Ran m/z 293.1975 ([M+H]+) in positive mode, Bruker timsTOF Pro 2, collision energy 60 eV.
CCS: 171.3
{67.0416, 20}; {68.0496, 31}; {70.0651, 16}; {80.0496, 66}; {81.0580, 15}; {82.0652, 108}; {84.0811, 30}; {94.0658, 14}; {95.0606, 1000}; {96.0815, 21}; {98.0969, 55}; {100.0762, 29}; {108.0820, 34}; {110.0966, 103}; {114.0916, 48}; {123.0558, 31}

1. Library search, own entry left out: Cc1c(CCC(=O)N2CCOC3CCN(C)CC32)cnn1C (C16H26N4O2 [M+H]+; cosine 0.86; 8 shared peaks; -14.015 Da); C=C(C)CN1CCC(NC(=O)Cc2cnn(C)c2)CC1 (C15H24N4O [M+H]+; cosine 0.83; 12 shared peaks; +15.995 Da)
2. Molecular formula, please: C15H24N4O2
3. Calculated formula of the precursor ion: C15H25N4O2+
4. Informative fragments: 100.0762 = methylene-morpholinium, 84.0811 = tetrahydropyridinium (piperidine type)
5. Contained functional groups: amide, tertiary amine, piperidine, morpholine, pyrazole
6. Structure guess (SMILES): CCN1CCC2C(C1)OCCN2C(=O)Cc1cnn(C)c1
